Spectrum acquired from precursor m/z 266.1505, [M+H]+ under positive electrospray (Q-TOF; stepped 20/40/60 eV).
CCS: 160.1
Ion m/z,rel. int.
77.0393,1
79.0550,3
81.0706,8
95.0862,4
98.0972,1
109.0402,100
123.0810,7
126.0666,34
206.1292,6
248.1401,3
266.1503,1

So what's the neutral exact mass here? 265.1426
Which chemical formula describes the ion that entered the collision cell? C13H20N3O3+
Calculated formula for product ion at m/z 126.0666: C5H8N3O+
Which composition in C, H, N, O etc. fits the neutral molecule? C13H19N3O3
Total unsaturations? 6
Best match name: 2-[1-(5-methyl-1H-pyrazole-3-amido)cyclohexyl]acetic acid
Report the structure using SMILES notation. Cc1cc(C(=O)NC2(CC(=O)O)CCCCC2)n[nH]1
